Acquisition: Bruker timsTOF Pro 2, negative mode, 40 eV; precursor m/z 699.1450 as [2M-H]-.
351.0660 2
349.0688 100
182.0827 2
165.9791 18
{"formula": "C16H18N2O3S2", "rdbe": "9", "smiles": "O=C(O)CCC1CCCCN1C(=O)c1cnc(-c2ccsc2)s1", "name": "3-{1-[2-(thiophen-3-yl)-1,3-thiazole-5-carbonyl]piperidin-2-yl}propanoic acid"}
